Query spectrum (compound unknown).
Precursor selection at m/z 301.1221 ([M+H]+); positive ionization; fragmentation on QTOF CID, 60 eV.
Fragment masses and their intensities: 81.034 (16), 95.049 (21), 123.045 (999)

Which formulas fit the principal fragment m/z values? 123.045 C7H7O2+. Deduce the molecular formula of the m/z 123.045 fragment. C7H7O2+. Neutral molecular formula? C13H20N2O4S. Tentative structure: Cc1coc(C)c1C(=O)NCC1CCN(S(C)(=O)=O)C1.
